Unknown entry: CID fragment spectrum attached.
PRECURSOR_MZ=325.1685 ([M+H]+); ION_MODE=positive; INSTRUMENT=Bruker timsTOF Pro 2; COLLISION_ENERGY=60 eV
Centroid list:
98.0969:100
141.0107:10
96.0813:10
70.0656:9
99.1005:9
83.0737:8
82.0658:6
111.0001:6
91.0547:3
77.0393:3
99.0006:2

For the [M+H]+ case the neutral comes to 325.1685 - 1.0073 = 324.1612 Da.
Accurate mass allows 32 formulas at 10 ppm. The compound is C17H25ClN2O2 (+2.4 ppm, 6 rings plus double bonds).
Fragment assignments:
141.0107 C7H6ClO+, loss of C10H20N2O
111.0001 C6H4Cl+, loss of C11H22N2O2
98.0969 C6H12N+, loss of C11H14ClNO2
96.0813 C6H10N+, loss of C11H16ClNO2
83.0737 C5H9N+, loss of C12H17ClNO2
82.0658 C5H8N+, loss of C12H18ClNO2
70.0656 C4H8N+, loss of C13H18ClNO2
Proposed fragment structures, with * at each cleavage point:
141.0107 *COc1ccccc1Cl
111.0001 *c1ccccc1Cl
98.0969 *C1CCN(C)CC1
96.0813 *C1CCN(C)CC1
Hit: 4-(2-chlorophenoxy)-N-methyl-N-(1-methylpiperidin-4-yl)butanamide, C17H25ClN2O2, CN1CCC(N(C)C(=O)CCCOc2ccccc2Cl)CC1
